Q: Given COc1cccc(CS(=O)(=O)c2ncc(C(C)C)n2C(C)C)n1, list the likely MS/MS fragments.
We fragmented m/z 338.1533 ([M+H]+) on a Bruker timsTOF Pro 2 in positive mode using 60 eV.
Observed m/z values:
INTENSE (>30%) at m/z 122.061, 77.039, 79.042, 107.037, 123.068, 94.066, 92.050.
MODERATE (5-30%) at m/z 80.050.
